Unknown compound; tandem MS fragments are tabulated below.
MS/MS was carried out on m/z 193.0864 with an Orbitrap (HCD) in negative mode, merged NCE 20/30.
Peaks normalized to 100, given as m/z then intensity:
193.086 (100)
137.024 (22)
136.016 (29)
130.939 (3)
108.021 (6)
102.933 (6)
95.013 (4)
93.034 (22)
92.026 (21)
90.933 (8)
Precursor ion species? [M-H]-. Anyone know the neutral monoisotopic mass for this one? 194.0943. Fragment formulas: 137.024 C7H5O3-; 136.016 C7H4O3-; 93.034 C6H5O-. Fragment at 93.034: C6H5O-. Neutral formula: C11H14O3. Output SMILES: O(CCCC)C(=O)c1ccc(O)cc1. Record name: Butyl 4-hydroxybenzoate. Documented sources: Strychnos cathayensis, Carica papaya.
